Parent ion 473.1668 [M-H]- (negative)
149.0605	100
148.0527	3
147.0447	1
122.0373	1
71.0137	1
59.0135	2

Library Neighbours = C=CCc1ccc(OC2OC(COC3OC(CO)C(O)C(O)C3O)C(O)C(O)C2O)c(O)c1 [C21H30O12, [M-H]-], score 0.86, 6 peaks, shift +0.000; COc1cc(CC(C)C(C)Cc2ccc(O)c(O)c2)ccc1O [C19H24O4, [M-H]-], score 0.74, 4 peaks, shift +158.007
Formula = C21H30O12
Np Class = Shikimates and Phenylpropanoids; Phenylpropanoids (C6-C3); Cinnamic acids and derivatives
Name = 3,4-Dihydroxyallylbenzene 3,4-di-O-glucoside
Smiles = C=CCc1ccc(OC2OC(CO)C(O)C(O)C2O)c(OC2OC(CO)C(O)C(O)C2O)c1
Reported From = Piper retrofractum, Alpinia officinarum
Instrument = Orbitrap ID-X
Collision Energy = NCE 60
